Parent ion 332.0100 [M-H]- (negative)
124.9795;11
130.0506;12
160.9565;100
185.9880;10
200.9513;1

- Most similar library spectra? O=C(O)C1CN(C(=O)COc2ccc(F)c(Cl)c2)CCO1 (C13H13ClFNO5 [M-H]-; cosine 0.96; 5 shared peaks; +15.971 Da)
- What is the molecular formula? C13H13Cl2NO5
- What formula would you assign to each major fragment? 185.9880 C8H6Cl2N-, 160.9565 C6H3Cl2O-, 130.0506 C5H8NO3-, 124.9795 C6H2ClO-
- Which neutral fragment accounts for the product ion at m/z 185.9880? C5H6O5
- Substructures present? carboxylic acid; amide; benzene ring; morpholine; aryl chloride
- Record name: 4-[2-(3,4-dichlorophenoxy)acetyl]morpholine-2-carboxylic acid
- Enter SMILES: O=C(O)C1CN(C(=O)COc2ccc(Cl)c(Cl)c2)CCO1
- MS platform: Bruker timsTOF Pro 2
- Collision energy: 40 eV
- Collision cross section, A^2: 170.9
